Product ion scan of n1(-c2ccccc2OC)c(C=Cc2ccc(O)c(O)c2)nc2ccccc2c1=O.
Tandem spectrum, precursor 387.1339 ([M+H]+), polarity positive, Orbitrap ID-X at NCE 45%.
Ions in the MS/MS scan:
#mz;int;ion
123.0441;0.96;
208.0762;1.00;
236.0710;0.34;C15H10NO2+
250.0746;0.38;C15H10N2O2+
262.0748;0.37;C16H10N2O2+
264.0663;0.42;C16H10NO3+
268.0974;0.68;
387.1352;0.50;C23H19N2O4+
